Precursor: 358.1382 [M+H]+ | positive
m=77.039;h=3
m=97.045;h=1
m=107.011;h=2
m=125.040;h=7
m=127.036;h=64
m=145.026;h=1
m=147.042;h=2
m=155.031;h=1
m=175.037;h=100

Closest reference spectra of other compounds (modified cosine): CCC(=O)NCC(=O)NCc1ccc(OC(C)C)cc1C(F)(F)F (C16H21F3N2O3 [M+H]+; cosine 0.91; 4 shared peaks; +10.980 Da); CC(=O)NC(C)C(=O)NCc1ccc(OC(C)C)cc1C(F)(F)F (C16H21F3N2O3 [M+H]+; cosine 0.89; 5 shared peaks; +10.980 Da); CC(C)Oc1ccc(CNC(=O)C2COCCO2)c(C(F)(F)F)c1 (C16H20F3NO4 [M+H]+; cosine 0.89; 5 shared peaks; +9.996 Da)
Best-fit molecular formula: C16H18F3N3O3
Assign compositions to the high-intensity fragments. 175.037 C8H6F3O+; 127.036 C7H5F2+; 125.040 C7H6FO+
Annotation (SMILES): CCc1nnc(C2CN(Cc3cc(O)cc(C(F)(F)F)c3)CCO2)o1
Instrument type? Bruker timsTOF Pro 2
CE: 60 eV
Collision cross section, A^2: 187.9
